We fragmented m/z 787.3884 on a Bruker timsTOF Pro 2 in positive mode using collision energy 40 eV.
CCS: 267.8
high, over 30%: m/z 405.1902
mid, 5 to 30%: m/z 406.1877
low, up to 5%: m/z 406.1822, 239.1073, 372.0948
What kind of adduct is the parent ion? [2M+Na]+. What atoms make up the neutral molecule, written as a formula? C21H26N4O3. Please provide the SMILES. n1cncc(CN(C(C)=O)C2CCCN(C(=O)c3ccccc3OC)CC2)c1.
